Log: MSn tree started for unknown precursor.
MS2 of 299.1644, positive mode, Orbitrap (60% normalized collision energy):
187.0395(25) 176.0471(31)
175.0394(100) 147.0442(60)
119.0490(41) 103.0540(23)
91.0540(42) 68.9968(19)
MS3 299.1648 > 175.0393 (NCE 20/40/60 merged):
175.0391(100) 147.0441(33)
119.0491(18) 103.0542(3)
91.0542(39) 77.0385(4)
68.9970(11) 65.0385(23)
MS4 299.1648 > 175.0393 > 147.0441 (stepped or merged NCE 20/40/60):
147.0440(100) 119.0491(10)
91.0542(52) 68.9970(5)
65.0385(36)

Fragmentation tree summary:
C19H23O3+ -(C9H16)-> C10H7O3+ -(CO)-> C9H7O2+
1. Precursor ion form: [M+H]+
2. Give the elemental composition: C19H22O3
3. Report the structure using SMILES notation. CC(C)=CCCC(C)=CCc1cc2ccc(=O)oc2cc1O
4. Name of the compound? Ostruthin
